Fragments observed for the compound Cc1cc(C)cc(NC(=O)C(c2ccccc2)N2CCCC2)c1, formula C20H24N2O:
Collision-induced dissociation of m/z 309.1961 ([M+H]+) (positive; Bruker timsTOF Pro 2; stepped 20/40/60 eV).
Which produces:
>30%: 160.1127 [C11H14N+]
5-30%: 91.0546 [C7H7+] / 105.0703 [C8H9+] / 160.0762 [C10H10NO+] / 210.1282 [C15H16N+] / 309.1966 [C20H25N2O+]
<5%: 118.0655 [C8H8N+] / 131.0860 [C10H11+] / 132.0818 [C9H10N+] / 194.0967 [C14H12N+] / 238.1227 [C16H16NO+]
